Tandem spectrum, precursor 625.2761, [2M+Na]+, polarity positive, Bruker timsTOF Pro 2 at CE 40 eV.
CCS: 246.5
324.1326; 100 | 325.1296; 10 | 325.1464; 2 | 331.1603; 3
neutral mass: 301.1426
formula: C16H19N3O3
